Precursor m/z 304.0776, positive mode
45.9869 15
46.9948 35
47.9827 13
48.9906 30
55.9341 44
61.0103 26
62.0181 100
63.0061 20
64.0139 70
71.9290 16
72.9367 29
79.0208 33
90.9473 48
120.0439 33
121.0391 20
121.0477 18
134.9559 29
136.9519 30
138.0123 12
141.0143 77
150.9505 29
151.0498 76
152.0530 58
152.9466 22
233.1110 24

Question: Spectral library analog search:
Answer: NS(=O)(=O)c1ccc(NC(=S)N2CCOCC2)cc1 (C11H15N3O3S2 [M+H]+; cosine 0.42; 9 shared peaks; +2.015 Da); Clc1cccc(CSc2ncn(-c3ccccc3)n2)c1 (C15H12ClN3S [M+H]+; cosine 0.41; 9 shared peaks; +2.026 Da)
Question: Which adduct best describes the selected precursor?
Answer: [M+H-H2O]+
Question: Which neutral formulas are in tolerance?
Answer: C16H13F2NO4 (-1.2 ppm), C10H21ClFNO5S (-1.3 ppm), C17H14F3NS (+3.1 ppm), C9H19ClF2N3O3P (-3.7 ppm), C19H15NO2S (-4.6 ppm); 37 CHNOPSFCl formulas within 5 ppm
Question: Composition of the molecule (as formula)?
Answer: C16H13F2NO4
Question: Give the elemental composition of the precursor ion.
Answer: C16H12F2NO3+
Question: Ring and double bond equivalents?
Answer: 10
Question: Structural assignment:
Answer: COc1cc(CNC(=O)c2cc(F)ccc2F)ccc1C(=O)O
Question: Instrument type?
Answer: Orbitrap ID-X
Question: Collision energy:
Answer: 60% (normalized)
